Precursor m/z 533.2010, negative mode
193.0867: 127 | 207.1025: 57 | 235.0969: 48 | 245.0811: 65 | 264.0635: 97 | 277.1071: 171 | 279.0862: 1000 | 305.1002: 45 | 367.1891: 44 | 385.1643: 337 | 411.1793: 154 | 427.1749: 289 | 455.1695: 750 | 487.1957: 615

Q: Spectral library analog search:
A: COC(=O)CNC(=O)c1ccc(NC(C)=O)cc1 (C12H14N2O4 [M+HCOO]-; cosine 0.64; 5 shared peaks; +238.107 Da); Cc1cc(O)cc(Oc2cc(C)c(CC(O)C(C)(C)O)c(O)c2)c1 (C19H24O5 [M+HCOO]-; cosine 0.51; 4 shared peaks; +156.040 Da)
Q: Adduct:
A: [M+HCOO]-
Q: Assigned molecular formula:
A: C26H32O9
Q: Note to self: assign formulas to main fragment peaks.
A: 487.1957 C26H31O9-, 455.1695 C25H27O8-, 427.1749 C24H27O7-, 411.1793 C24H27O6-, 385.1643 C22H25O6-, 279.0862 C14H15O6-, 277.1071 C15H17O5-, 193.0867 C11H13O3-
Q: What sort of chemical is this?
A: Steroids and steroid derivatives / Steroid lactones
Q: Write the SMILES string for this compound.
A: C=C1CC2(O)C3(C)CCC(=O)C(C)(C)C3=C(O)C(=O)C2(C)C2C(=O)OC(C)(C(=O)OC)C(=O)C12C
Q: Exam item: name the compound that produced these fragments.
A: Terretonin
Q: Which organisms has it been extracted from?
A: Aspergillus terreus
Q: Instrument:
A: Orbitrap ID-X
Q: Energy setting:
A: 20% (normalized)
